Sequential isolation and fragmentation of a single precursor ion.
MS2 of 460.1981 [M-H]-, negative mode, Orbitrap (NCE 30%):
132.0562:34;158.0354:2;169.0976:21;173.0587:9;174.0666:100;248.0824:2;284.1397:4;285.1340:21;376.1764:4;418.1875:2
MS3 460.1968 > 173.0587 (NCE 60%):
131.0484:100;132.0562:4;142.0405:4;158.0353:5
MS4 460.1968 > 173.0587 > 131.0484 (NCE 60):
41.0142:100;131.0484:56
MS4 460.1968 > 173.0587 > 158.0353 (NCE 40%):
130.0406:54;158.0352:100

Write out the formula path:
C25H26N5O4- -(C16H19N2O3)-> C9H7N3O- -(C2H2O)-> C7H5N3-
C25H26N5O4- -(C16H19N2O3)-> C9H7N3O- -(CH3)-> C8H4N3O-
{"formula": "C25H27N5O4", "smiles": "CC(=O)Nc1ccc(CC(=O)N2CCCC(c3nc(-c4ccc(NC(C)=O)cc4)no3)C2)cc1", "name": "N-[4-(5-{1-[2-(4-ACETAMIDOPHENYL)ACETYL]PIPERIDIN-3-YL}-1,2,4-OXADIAZOL-3-YL)PHENYL]ACETAMIDE"}
